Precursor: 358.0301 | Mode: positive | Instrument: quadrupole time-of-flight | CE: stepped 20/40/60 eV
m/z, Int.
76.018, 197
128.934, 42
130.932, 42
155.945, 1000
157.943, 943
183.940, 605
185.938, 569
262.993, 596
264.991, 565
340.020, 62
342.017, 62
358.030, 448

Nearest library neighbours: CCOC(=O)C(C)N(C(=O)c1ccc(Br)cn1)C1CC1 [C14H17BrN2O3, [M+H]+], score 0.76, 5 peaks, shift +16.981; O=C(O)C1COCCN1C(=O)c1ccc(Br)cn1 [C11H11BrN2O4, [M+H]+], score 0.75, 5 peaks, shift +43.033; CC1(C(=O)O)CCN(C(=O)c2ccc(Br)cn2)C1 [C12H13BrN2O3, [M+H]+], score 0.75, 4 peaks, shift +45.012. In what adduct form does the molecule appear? [M+H]+. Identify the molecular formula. C15H12BrN5O. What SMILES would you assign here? Cc1cc(NC(=O)c2cncc(Br)c2)n(-c2ccccn2)n1.
